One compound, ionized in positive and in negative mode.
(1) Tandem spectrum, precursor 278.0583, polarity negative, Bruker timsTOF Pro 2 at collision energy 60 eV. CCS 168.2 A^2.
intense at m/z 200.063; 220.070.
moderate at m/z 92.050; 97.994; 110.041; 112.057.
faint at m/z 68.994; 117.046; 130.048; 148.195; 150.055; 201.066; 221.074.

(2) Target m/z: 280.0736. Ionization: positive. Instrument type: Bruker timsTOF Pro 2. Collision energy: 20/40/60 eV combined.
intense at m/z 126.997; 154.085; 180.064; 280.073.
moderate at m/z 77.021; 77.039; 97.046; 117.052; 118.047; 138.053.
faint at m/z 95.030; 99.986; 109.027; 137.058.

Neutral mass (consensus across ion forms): 279.0656 from 278.0583 as [M-H]-; 279.0663 from 280.0736 as [M+H]+
Deduce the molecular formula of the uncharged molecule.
C10H12F3N3OS
Assigned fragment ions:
from the [M-H]- precursor, 150.055 C6H7F3N-, 112.057 C6H7FN-, 110.041 C6H5FN-, 97.994 C3H2N2S-, 92.050 C6H6N-
Enter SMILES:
O=C(Nc1nccs1)N1CCC(C(F)(F)F)CC1
